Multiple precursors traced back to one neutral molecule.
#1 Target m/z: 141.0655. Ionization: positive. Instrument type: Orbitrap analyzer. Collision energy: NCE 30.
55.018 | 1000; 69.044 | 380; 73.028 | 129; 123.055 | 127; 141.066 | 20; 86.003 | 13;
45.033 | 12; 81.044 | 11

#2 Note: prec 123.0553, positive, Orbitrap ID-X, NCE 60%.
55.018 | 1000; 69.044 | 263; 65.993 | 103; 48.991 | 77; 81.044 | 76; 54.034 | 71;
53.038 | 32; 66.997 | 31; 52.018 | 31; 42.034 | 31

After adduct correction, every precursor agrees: 140.0582 from 141.0655 as [M+H]+, 140.0586 from 123.0553 as [M+H-H2O]+.
State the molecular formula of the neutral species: C6H8N2O2. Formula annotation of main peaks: from the [M+H]+ precursor, 123.055 C6H7N2O+, 73.028 C3H5O2+, 69.044 C3H5N2+, 55.018 C3H3O+. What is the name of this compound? 3-(1H-pyrazol-1-yl)propanoic acid. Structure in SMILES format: O=C(O)CCn1cccn1.
